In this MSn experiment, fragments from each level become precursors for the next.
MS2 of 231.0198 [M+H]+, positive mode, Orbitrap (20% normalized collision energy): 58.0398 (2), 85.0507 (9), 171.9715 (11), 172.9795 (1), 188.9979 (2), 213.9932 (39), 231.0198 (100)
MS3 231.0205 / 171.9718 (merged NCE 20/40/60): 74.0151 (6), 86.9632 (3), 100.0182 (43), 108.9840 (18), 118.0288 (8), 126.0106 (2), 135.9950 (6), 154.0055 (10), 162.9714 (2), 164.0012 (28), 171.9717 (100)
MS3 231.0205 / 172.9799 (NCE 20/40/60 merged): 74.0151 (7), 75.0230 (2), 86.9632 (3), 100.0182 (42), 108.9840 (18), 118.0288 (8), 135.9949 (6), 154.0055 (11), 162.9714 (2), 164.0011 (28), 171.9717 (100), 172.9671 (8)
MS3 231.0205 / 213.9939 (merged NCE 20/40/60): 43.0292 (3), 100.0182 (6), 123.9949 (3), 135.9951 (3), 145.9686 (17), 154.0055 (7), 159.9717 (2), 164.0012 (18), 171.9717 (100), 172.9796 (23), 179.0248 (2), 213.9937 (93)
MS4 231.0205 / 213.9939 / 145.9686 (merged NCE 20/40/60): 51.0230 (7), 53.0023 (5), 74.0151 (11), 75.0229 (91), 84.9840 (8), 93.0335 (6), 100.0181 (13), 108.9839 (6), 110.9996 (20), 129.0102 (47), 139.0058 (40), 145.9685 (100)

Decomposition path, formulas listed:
C8H9Cl2N4+, minus CH5N3 gives C7H4Cl2N+
C8H9Cl2N4+, minus CH4N3 gives C7H5Cl2N+
C8H9Cl2N4+, minus H3N gives C8H6Cl2N3+, minus C2H2N3 gives C6H4Cl2+
- MolecularFormula: C8H8Cl2N4
- Class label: Benzenoids > Benzene and substituted derivatives > Halobenzenes
- Identify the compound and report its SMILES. NC(N)=NN=Cc1c(Cl)cccc1Cl
- What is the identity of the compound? guanabenz
